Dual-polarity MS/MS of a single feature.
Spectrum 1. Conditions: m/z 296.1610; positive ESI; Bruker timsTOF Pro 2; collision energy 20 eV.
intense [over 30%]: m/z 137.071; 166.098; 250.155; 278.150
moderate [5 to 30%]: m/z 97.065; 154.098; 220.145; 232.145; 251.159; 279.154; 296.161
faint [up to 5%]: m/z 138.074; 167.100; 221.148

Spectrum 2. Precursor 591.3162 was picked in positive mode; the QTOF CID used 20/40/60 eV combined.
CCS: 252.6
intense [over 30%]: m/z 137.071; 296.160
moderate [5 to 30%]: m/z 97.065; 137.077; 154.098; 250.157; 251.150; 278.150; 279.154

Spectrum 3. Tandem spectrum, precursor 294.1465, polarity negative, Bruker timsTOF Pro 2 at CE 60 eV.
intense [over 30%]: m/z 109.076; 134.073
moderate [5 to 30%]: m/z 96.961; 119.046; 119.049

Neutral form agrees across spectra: 295.1537 from 296.1610 as [M+H]+, 295.1545 from 591.3162 as [2M+H]+, 295.1538 from 294.1465 as [M-H]-.
FORMULA: C14H21N3O4
FRAGMENTS: from the [M+H]+ precursor, 278.150 C14H20N3O3+; 250.155 C13H20N3O2+; 166.098 C8H12N3O+; 154.098 C7H12N3O+; 137.071 C7H9N2O+
SMILES: CC(C)c1cc(C(=O)NCC2(C(=O)O)CCOCC2)n[nH]1
